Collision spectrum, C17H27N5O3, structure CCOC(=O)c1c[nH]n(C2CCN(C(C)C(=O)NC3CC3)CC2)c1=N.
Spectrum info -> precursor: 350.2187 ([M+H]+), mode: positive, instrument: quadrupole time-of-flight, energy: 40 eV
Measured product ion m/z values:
81.071:4
84.081:3
98.097:55
110.097:100
195.150:9
208.109:4
219.125:19
222.125:2
265.167:52
Collision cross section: 188.1
